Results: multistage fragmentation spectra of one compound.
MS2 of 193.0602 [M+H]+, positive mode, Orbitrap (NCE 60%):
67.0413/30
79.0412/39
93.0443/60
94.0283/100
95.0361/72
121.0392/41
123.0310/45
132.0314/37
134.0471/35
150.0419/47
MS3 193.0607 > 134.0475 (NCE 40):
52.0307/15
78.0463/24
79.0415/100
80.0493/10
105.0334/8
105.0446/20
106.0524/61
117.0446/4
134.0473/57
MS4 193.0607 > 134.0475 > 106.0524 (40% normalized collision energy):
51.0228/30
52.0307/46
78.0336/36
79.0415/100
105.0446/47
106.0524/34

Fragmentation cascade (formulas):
C9H9N2O3+ -(C2H3O2)-> C7H6N2O+ -(CO)-> C6H6N2+
Q: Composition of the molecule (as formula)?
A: C9H8N2O3
Q: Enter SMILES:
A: COc1cccc2c(C(=O)O)cnn12
